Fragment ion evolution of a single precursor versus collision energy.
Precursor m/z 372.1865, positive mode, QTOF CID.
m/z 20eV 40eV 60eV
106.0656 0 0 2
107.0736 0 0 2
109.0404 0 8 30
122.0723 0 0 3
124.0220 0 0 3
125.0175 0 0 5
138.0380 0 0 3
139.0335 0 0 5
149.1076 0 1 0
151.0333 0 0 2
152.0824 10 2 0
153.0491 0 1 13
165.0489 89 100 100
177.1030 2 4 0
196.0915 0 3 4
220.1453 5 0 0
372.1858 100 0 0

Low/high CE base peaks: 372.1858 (C19H26N5OS+) / 165.0489 (C8H9N2S+).
Q: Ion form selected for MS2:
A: [M+H]+
Q: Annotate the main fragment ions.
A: 165.0489 C8H9N2S+, 153.0491 C7H9N2S+, 109.0404 C5H5N2O+
Q: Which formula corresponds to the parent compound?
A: C19H25N5OS
Q: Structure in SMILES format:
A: Cc1cn2c(CN(C)C(=O)c3cc(C)n(C(C)C4CC4)n3)c(C)nc2s1
